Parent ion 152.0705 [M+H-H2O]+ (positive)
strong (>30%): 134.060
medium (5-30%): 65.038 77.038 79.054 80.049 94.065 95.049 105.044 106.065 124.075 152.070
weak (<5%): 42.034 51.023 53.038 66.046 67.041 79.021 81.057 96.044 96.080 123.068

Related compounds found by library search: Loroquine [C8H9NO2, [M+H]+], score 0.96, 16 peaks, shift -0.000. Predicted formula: C8H11NO3. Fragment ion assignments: 134.060 C8H8NO+; 124.075 C7H10NO+; 106.065 C7H8N+; 96.080 C6H10N+; 94.065 C6H8N+; 81.057 C5H7N+; 80.049 C5H6N+. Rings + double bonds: 4. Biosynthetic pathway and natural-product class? Alkaloids > Nicotinic acid alkaloids > Pyridine alkaloids. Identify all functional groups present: alcohol; pyridine. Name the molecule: pyridoxine. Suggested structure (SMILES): C(O)c1c(CO)cnc(C)c1O. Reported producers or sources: Homo sapiens, Escherichia coli. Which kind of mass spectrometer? Orbitrap ID-X. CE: stepped or merged NCE 20/30/60.
